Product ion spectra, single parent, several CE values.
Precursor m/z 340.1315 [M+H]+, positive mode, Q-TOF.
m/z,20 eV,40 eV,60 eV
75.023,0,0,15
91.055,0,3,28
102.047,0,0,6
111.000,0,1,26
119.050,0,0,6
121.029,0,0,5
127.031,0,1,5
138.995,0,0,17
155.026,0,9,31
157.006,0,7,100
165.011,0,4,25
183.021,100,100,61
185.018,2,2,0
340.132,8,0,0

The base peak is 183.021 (C9H8ClO2+) when the collision energy is low and 157.006 (C7H6ClO2+) when it is high.
1. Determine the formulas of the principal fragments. 183.021 C9H8ClO2+, 165.011 C9H6ClO+, 157.006 C7H6ClO2+, 155.026 C8H8ClO+, 138.995 C7H4ClO+, 111.000 C6H4Cl+, 91.055 C7H7+, 75.023 C6H3+
2. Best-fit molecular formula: C17H22ClNO4
3. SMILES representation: CC1CC(C(=O)O)CC(C)N1Cc1cc(Cl)c2c(c1)OCCO2
